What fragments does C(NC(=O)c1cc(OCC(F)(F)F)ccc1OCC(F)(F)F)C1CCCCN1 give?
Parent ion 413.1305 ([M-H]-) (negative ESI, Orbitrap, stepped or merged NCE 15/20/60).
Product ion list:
146.023;154|159.031;300|192.009;335|269.092;88|270.100;999|290.106;796|353.110;336 (C15H15F6N2O-)|373.117;288 (C17H17F4N2O3-)
